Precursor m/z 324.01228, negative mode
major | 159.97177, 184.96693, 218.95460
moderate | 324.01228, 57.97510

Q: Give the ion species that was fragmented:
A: [M-H]-
Q: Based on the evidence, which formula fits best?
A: C14H13Cl2N3S
Q: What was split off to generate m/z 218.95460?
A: C7H7N
Q: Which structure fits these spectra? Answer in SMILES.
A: c1ccnc(CCNC(=S)Nc2ccc(Cl)c(Cl)c2)c1
Q: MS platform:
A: Orbitrap ID-X
Q: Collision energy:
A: 20% (normalized)
